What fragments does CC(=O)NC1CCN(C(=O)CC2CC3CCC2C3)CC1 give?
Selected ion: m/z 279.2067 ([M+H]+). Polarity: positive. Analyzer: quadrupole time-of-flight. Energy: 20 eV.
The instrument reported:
{"m_z": [84.081, 109.101, 137.097, 143.118, 279.207],
 "h": [57, 85, 30, 999, 703],
 "assignment": ["C5H10N+", "C8H13+", "C9H13O+", "C7H15N2O+", "C16H27N2O2+"]}
